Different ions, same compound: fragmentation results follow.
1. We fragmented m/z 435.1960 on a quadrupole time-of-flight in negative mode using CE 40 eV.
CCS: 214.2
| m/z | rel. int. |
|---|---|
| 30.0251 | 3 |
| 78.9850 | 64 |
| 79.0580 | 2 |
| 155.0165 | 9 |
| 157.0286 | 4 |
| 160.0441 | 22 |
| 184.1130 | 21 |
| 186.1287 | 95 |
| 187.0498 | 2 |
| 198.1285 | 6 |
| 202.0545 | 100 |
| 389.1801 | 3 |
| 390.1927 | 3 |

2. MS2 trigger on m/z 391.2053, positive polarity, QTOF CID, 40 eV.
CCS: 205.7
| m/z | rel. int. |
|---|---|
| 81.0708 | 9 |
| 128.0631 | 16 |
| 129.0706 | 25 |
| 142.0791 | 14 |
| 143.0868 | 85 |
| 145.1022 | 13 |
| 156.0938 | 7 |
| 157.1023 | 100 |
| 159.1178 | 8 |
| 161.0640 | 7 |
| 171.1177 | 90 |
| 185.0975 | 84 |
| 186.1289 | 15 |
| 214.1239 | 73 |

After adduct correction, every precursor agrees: 390.1978 from 435.1960 as [M+HCOO]-, 390.1980 from 391.2053 as [M+H]+.
FORMULA	C21H30N2O3S
FRAGMENTS	from the [M+HCOO]- precursor, 202.0545 C8H12NO3S-, 186.1287 C13H16N-, 184.1130 C13H14N-, 160.0441 C6H10NO2S-, 78.9850 CH3O2S-
SMILES	CCc1ccc(C2=CCN(C(=O)NC3CCC(S(C)(=O)=O)CC3)CC2)cc1
